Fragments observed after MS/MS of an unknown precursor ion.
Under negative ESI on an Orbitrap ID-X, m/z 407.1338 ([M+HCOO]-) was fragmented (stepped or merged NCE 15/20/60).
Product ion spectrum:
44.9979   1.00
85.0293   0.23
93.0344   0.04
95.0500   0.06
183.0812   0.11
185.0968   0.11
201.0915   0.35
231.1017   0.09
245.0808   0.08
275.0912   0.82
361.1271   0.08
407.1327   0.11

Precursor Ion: C20H23O9-
Fragments: 275.0912 C15H15O5-; 201.0915 C13H13O2-; 44.9979 CHO2-
Formula: C19H22O7
Smiles: C=C(C)C(=O)OC1C(O)C(C=O)=CCCC(CO)=CC2OC(=O)C(=C)C21
Name: Deacetylorientalide
